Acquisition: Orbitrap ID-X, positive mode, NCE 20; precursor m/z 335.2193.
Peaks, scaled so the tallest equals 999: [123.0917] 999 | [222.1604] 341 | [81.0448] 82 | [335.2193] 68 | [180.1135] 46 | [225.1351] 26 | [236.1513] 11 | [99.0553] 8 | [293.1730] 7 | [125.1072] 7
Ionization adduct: [M+H]+. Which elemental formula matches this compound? C16H26N6O2. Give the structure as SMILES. CCn1c(C2CC(OC)CN2Cc2ccnn2C(C)C)n[nH]c1=O.
